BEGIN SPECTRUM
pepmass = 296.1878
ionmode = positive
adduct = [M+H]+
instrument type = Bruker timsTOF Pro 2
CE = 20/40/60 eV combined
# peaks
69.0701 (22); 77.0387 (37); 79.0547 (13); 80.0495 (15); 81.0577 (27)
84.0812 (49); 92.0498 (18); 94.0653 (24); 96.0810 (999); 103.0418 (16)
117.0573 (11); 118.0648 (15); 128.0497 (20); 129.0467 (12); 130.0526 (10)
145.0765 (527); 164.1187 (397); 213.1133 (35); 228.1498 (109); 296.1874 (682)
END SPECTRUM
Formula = C17H21N5
Smiles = Cn1c(CN2CCCC2Cn2cccn2)nc2ccccc21
Name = 1-methyl-2-({2-[(1H-pyrazol-1-yl)methyl]pyrrolidin-1-yl}methyl)-1H-1,3-benzodiazole
